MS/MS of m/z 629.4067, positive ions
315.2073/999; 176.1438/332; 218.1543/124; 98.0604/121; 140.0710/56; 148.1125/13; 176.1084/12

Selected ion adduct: [2M+H]+
What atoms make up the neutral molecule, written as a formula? C19H26N2O2
Annotate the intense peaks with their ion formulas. 315.2073 C19H27N2O2+; 218.1543 C14H20NO+; 176.1438 C12H18N+
Functional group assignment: amide; lactam; benzene ring
Structure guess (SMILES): CC(C)c1ccc2c(c1)CCCN2C(=O)CC1CCCC(=O)N1
What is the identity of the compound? 6-{2-oxo-2-[6-(propan-2-yl)-1,2,3,4-tetrahydroquinolin-1-yl]ethyl}piperidin-2-one
Which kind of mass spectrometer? Bruker timsTOF Pro 2
Energy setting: stepped 20/40/60 eV
Collision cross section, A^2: 262.8
